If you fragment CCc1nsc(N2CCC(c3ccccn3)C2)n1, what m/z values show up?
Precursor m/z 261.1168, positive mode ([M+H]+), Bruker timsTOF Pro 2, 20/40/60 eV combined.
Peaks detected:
117.058:40[C8H7N+] 118.065:18[C8H8N+] 120.081:12[C8H10N+] 130.066:26[C9H8N+] 132.081:31[C9H10N+] 145.077:16[C9H9N2+] 146.083:9[C9H10N2+] 147.092:10[C9H11N2+] 174.103:10 206.075:10 261.118:100[C13H17N4S+]
CCS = 158.4
